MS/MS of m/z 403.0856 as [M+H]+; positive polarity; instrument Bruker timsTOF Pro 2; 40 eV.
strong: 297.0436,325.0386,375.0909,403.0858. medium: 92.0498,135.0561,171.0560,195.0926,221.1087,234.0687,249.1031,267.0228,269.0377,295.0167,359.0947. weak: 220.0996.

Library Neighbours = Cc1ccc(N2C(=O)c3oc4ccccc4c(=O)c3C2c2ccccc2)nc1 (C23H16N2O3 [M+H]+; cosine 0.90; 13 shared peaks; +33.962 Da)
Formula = C23H15ClN2O3
Fragments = 375.0909 C22H16ClN2O2+; 297.0436 C16H10ClN2O2+; 135.0561 C7H7N2O+
Neutral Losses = CO (carbon monoxide) to 375.0909
Smiles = Cc1ccnc(N2C(=O)c3oc4ccc(Cl)cc4c(=O)c3C2c2ccccc2)c1
